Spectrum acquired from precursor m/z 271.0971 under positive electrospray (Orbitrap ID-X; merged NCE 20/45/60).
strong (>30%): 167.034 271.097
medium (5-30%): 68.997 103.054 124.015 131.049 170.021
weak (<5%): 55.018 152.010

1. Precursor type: [M+H]+
2. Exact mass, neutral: 270.0892
3. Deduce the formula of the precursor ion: C16H15O4+
4. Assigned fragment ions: 167.034 C8H7O4+; 152.010 C7H4O4+; 131.049 C9H7O+; 124.015 C6H4O3+; 103.054 C8H7+; 68.997 C3HO2+
5. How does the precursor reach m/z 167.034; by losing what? C8H8
6. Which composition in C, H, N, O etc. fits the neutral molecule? C16H14O4
7. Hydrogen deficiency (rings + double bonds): 10
8. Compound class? O-methylated flavonoids
9. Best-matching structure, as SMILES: COc1cc(O)cc2c1C(=O)CC(c1ccccc1)O2
10. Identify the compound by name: Alpinetin
11. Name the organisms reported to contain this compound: Boesenbergia rotunda, Alpinia mutica, Mikania micrantha, among others
